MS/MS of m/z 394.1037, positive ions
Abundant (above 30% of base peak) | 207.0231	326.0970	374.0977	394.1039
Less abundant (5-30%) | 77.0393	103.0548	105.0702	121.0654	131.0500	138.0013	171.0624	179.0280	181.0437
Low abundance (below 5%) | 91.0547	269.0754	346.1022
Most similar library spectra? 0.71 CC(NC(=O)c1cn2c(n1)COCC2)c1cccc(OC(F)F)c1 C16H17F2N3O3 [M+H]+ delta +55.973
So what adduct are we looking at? [M+H]+
Which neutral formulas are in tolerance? C11H17F2N9OS2 (-0.3 ppm), C18H17F2N3O3S (+1.4 ppm), C13H24Cl2F2N3O2P (+3.3 ppm), C13H26ClFNO5PS (+5.7 ppm), C10H16ClF4N7O3 (+6.3 ppm); 160 CHNOPSFCl formulas within 10 ppm
Predicted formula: C18H17F2N3O3S
Which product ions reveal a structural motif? 91.0547 = benzyl/tropylium
Top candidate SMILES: Cc1c(C(=O)NCCc2ccc(OC(F)F)cc2)sc2ncn(C)c(=O)c12
Proper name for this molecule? N-{2-[4-(difluoromethoxy)phenyl]ethyl}-3,5-dimethyl-4-oxo-3H,4H-thieno[2,3-d]pyrimidine-6-carboxamide
Instrument: Bruker timsTOF Pro 2
CE: stepped 20/40/60 eV
CCS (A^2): 184.7
